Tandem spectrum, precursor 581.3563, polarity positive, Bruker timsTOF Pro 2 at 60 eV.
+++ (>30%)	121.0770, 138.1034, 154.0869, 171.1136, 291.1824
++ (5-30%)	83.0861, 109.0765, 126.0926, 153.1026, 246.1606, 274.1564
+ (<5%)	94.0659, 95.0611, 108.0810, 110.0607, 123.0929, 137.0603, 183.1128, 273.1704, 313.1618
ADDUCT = [2M+H]+
FORMULA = C15H22N4O2
SMILES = CCC1CC(C(=O)N2CCCc3n[nH]cc3C2)CC(=O)N1
